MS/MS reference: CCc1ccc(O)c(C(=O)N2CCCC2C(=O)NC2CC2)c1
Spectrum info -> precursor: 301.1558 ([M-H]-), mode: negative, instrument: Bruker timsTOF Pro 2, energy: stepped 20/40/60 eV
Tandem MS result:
114.0560:59 121.0659:6 153.1037:20 204.1034:15 218.1189:17 301.1560:100
CCS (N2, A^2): 175.7
